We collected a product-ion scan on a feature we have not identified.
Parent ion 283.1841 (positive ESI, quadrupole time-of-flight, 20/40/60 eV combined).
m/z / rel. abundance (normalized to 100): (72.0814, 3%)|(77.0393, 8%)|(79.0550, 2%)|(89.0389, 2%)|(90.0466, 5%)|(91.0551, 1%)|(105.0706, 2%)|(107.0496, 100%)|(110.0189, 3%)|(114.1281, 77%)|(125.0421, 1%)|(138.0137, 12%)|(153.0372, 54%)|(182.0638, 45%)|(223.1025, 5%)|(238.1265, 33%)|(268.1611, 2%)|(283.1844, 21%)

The [M+H]+ assignment implies a neutral mass of 283.1841 - 1.0073 = 282.1768 Da.
There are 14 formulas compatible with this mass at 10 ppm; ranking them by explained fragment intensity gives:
C15H26N2OS +0.8 ppm, 95%
C15H23FN2O2 +8.7 ppm, 52%
C7H23ClN10 -9.7 ppm, 50%
C16H27O2P +6.9 ppm, 30%
C17H24F2O -9.6 ppm, 30%
Anyone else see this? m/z 153.0372 fits C8H9OS+ from C15H26N2OS but nothing from C15H23FN2O2.
The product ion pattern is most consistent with C15H26N2OS (mass error +0.8 ppm, RDBE 4).
How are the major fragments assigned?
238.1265 C13H20NOS+, loss of dimethylamine or ethylamine (C2H7N)
223.1025 C12H17NOS+, loss of C3H10N
182.0638 C9H12NOS+, loss of C6H15N
153.0372 C8H9OS+, loss of C7H18N2
138.0137 C7H6OS+, loss of C8H21N2
114.1281 C7H16N+, loss of C8H11NOS
90.0466 C7H6+, loss of C8H21N2OS
77.0393 C6H5+, loss of C9H22N2OS; phenyl
72.0814 C4H10N+, loss of C11H17NOS
Likely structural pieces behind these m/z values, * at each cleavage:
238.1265 *C(CNCc1ccc(S(C)=O)cc1)C(C)C
182.0638 *CNCc1ccc(S(C)=O)cc1
153.0372 *Cc1ccc(S(C)=O)cc1
138.0137 *c1ccc(S(C)=O)cc1
Record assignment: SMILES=CC(C)C(CNCc1ccc(S(C)=O)cc1)N(C)C; formula=C15H26N2OS
